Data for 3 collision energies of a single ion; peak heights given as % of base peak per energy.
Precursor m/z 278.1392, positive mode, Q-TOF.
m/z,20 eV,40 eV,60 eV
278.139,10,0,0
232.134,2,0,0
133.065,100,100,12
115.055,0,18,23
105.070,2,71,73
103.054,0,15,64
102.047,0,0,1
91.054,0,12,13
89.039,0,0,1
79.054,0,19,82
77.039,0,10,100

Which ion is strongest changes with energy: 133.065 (C9H9O+) at the low end, 77.039 (C6H5+) at the high end.
{"adduct": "[M+H]+", "fragments": "133.065 C9H9O+; 115.055 C9H7+; 105.070 C8H9+; 103.054 C8H7+; 91.054 C7H7+; 79.054 C6H7+; 77.039 C6H5+", "formula": "C15H19NO4", "smiles": "CCc1ccccc1C(=O)N1CCC(OC)(C(=O)O)C1"}
